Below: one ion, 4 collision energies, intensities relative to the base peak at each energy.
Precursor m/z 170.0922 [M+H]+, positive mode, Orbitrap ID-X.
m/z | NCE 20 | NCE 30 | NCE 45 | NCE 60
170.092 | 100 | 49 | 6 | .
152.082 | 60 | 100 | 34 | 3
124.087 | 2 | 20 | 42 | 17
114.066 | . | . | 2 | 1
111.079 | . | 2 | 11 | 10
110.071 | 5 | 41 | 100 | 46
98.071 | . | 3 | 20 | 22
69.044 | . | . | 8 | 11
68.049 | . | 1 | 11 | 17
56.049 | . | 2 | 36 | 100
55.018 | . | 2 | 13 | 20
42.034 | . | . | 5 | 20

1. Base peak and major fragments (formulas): 152.082 C7H10N3O+, 124.087 C6H10N3+, 111.079 C5H9N3+, 110.071 C5H8N3+, 98.071 C4H8N3+, 55.018 C3H3O+
2. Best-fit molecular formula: C7H11N3O2
3. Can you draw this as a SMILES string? Cc1nnc(CCC(=O)O)n1C
